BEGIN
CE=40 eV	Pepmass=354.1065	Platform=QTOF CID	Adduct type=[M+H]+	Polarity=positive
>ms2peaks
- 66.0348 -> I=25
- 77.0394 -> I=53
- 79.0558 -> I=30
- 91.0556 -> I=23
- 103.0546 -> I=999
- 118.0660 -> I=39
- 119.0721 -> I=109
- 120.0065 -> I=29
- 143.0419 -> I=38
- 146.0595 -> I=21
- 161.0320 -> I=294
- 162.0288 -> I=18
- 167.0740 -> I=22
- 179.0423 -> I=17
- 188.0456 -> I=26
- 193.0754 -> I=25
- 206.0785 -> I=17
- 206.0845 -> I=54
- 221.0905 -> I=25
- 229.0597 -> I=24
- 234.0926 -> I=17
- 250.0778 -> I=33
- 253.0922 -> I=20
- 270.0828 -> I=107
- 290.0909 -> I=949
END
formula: C16H14F3N3O3
smiles: Cc1cc(C(=O)NC(Cc2ccccc2)C(=O)O)nc(C(F)(F)F)n1
